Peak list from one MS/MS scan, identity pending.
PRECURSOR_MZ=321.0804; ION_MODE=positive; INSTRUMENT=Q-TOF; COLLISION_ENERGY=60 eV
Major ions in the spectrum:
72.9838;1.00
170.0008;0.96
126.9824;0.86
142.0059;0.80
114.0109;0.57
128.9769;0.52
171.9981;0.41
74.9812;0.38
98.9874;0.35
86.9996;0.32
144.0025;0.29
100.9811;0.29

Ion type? [M+H]+. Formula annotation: C16H14ClFN2O2. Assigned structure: COc1ncc(C(=O)N2CCC2c2cccc(F)c2)cc1Cl.
